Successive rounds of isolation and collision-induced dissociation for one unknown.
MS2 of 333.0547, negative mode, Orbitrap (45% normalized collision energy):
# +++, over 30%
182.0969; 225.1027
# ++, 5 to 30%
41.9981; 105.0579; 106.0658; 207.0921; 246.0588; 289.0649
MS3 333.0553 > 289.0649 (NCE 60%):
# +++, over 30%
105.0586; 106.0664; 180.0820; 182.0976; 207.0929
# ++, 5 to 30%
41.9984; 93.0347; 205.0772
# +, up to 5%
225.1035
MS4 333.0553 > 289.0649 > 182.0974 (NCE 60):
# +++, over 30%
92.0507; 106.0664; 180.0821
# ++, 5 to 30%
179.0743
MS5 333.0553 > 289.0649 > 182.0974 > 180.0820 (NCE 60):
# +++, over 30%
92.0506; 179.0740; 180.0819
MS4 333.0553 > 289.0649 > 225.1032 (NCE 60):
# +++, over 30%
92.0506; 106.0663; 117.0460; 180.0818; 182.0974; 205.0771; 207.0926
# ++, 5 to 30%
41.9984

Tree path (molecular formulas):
C15H13N2O5S- -(CO2)-> C14H13N2O3S-
1. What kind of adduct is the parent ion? [M-H]-
2. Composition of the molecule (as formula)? C15H14N2O5S
3. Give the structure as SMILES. Cc1cc(NS(=O)(=O)c2ccc(C(N)=O)cc2)ccc1C(=O)O
